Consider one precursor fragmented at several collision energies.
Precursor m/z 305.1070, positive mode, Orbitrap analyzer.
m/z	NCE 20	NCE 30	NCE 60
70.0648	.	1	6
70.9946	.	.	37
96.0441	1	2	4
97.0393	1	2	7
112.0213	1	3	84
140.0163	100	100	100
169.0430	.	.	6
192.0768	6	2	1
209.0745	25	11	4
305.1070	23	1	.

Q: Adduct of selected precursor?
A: [M+H]+
Q: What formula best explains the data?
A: C14H16N4O2S
Q: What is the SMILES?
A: Cc1nc(C)c(C(=O)N2CCC(Oc3cnccn3)C2)s1
